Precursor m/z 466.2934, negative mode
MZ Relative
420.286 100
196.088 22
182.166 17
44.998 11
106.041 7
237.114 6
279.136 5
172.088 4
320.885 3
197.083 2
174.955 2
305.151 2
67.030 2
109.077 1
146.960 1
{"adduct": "[M+HCOO]-", "candidate_formulas": "C24H35N7 (-0.5 ppm), C22H44ClNO4 (-1.6 ppm), C21H41F2N3OS (+3.2 ppm), C18H40ClN7O2 (+4.7 ppm); 15 CHNOPSFCl formulas within 5 ppm", "formula": "C24H35N7", "fragments": "420.286 C24H34N7-; 279.136 C15H15N6-; 172.088 C10H10N3-; 106.041 C5H4N3-", "groups": "tertiary amine, aniline nitrogen, benzene ring, pyridine, pyrimidine", "smiles": "CCN(CC)CCCC(C)Nc1nc(C)cc(Nc2ccc3nc(C)cc(N)c3c2)n1", "instrument": "Orbitrap ID-X", "collision_energy": "NCE 15/20/60 merged"}
